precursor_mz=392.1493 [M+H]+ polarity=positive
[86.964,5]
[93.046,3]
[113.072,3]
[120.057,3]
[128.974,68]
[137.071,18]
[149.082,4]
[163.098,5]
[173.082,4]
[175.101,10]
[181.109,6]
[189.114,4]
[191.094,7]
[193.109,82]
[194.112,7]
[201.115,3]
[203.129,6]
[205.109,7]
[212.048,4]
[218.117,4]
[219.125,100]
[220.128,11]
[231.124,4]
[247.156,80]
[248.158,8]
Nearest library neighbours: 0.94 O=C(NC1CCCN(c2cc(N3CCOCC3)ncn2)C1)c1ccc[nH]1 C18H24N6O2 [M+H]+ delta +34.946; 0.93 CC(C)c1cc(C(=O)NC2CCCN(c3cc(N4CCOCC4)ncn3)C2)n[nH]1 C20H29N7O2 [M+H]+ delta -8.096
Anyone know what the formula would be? C18H22ClN5O3
Compound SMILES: O=C(NC1CCCN(c2cc(N3CCOCC3)ncn2)C1)c1ccoc1Cl
Instrument: Bruker timsTOF Pro 2
CE: 60 eV
Collision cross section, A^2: 193.5
